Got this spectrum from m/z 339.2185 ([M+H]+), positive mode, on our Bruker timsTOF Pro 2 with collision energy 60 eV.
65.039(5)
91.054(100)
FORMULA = C20H26N4O
DIAGNOSTIC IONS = 91.054 = benzyl/tropylium
SMILES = c1cc(C(=O)NCC2(CC)CCN(Cc3ccccc3)CC2)cnn1
